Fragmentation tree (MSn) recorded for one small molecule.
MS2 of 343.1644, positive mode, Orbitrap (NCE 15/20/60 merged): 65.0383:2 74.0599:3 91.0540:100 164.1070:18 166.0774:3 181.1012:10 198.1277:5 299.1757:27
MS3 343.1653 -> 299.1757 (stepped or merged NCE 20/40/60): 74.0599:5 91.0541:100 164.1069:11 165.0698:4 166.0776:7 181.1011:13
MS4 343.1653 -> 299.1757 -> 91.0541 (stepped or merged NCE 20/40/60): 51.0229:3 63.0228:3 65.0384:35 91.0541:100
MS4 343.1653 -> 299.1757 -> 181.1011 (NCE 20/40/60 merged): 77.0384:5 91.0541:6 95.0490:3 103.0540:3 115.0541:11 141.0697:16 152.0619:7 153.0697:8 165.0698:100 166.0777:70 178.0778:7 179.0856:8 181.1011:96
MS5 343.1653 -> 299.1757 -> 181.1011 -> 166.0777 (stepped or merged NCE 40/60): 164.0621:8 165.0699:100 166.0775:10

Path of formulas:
C19H23N2O4+ -(CO2)-> C18H23N2O2+ -(C11H16N2O2)-> C7H7+
- Precursor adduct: [M+H]+
- Give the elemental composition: C19H22N2O4
- Top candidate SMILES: COCC(NC(=O)OCc1ccccc1)C(=O)NCc1ccccc1
